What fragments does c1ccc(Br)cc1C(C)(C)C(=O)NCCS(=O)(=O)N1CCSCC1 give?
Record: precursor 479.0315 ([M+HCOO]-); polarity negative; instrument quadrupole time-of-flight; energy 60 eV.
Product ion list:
strong (>30%): 165.9989 [C4H8NO2S2-] 102.0395 [C4H8NS-] 64.9692 [HO2S-]
medium (5-30%): 120.0120 [C3H6NO2S-] 78.9164 63.9635 [O2S-]
Ion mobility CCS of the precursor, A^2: 200.7
